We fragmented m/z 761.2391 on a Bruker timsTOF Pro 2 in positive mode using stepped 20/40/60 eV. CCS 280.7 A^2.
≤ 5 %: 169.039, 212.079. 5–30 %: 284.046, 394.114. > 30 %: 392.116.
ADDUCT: [2M+Na]+
FORMULA: C18H19N5O2S
SMILES: COc1ccc(-n2c(C)nnc2SCC(=O)NCc2ccccn2)cc1
